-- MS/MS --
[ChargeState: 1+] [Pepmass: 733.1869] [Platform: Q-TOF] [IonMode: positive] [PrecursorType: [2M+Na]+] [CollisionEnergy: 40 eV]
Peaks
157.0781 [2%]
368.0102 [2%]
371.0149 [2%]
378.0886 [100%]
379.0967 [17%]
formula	C18H17N3O3S
smiles	O=C(OCc1coc(-c2cccs2)n1)c1cccnc1N1CCCC1
